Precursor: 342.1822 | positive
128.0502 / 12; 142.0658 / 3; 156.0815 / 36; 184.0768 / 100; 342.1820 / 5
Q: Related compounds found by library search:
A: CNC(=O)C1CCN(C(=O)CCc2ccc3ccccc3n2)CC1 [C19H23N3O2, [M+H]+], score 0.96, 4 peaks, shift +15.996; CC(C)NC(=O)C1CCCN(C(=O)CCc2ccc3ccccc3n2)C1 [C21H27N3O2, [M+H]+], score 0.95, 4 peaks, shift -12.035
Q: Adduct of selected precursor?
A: [M+H]+
Q: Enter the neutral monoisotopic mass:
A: 341.1739
Q: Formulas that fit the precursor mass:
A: C16H30ClF2NS (-1.9 ppm), C19H23N3O3 (+2.9 ppm), C14H29FNO5P (-5.3 ppm); 41 CHNOPSFCl formulas within 10 ppm
Q: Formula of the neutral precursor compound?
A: C19H23N3O3
Q: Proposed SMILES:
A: NC(=O)CC1(O)CCCN(C(=O)CCc2ccc3ccccc3n2)C1
Q: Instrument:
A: Bruker timsTOF Pro 2
Q: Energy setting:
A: stepped 20/40/60 eV
Q: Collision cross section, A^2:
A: 180.7
